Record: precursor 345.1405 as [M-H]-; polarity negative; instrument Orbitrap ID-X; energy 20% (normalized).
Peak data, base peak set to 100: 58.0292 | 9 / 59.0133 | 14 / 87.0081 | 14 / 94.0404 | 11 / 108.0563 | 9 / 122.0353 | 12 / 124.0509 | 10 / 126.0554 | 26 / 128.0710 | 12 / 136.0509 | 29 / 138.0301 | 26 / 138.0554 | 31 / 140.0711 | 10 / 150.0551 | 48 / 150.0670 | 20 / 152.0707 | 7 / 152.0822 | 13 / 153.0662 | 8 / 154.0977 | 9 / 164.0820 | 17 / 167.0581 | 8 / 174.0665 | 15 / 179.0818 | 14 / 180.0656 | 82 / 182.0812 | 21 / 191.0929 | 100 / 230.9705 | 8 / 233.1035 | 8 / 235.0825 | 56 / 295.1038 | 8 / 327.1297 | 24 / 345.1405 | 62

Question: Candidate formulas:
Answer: C11H28Cl2N6S (+1.3 ppm), C13H22N4O7 (-3.1 ppm), C19H20F2N2O2 (-4.4 ppm); 34 CHNOPSFCl formulas within 5 ppm
Question: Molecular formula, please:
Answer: C13H22N4O7
Question: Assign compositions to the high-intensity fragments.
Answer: 180.0656 C9H10NO3-, 150.0551 C8H8NO2-, 138.0554 C7H8NO2-
Question: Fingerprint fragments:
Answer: 59.0133 = acetate or sugar cross-ring ion
Question: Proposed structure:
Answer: COC(C(O)CO)C1OC(C(=O)O)=CC(N=C(N)N)C1NC(C)=O
Question: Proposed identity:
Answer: Laninamivir
